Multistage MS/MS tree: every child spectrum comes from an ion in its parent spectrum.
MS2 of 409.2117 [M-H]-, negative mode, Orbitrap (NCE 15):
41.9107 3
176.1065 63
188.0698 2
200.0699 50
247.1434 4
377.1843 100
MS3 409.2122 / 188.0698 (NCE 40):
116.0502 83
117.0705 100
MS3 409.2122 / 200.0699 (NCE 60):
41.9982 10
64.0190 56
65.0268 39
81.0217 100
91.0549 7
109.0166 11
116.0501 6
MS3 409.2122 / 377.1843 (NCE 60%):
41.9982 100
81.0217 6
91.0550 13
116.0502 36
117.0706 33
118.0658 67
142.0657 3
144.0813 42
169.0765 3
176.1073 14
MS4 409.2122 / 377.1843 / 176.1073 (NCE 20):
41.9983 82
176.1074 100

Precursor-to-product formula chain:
C24H29N2O4-, minus CH4O gives C23H25N2O3-, minus C12H11NO2 gives C11H14NO-
Which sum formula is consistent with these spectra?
C24H30N2O4
Structure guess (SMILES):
COC(=O)C(Cc1ccccc1)NC(=O)CCNC(=O)c1ccc(C(C)(C)C)cc1
